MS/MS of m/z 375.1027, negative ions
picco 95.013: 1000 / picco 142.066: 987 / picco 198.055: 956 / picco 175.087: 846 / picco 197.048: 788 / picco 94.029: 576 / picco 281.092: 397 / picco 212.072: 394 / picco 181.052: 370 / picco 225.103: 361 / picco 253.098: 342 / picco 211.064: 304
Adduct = [M-H]-
Candidate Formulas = C9H20ClF2N8O2P (-1.0 ppm), C18H20N2O5S (+1.8 ppm), C12H25ClN2O7S (+7.6 ppm), C15H21ClF4O4 (+9.4 ppm); 137 CHNOPSFCl formulas within 10 ppm
Formula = C18H20N2O5S
Fragments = 175.087 C10H11N2O-, 142.066 C10H8N-
Smiles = COc1ccc(S(=O)(=O)Nc2cccc(C(=O)NC3CC3)c2)cc1OC
Instrument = Bruker timsTOF Pro 2
Collision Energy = 60 eV
Ccs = 189.8
